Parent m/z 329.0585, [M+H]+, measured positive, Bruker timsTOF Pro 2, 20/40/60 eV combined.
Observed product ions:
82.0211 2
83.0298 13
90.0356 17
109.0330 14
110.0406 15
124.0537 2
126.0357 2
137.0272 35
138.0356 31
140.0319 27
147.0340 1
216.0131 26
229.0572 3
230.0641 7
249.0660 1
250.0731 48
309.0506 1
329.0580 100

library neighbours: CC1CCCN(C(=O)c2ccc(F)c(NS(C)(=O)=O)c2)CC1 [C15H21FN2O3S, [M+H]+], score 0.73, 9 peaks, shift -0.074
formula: C11H12F4N2O3S
groups: amide, aniline nitrogen, sulfonamide, benzene ring, trifluoromethyl, aryl fluoride
name: 4-fluoro-3-methanesulfonamido-N-methyl-N-(2,2,2-trifluoroethyl)benzamide
smiles: CN(CC(F)(F)F)C(=O)c1ccc(F)c(NS(C)(=O)=O)c1
